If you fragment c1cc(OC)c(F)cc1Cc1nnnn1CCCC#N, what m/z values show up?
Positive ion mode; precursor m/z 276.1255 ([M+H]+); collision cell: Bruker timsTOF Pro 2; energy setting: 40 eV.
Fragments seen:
+++ over 30% | 139.0559 [C8H8FO+]
++ 5 to 30% | 109.0449 [C7H6F+] 112.0323 122.0716 127.0562 [C7H8FO+] 149.0513 209.0835 [C9H10FN4O+]
+ up to 5% | 68.0498 [C4H6N+] 77.0387 [C6H5+] 93.0579 105.0338 [C7H5O+] 150.0591 152.0635 154.0670
CCS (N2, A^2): 161.8
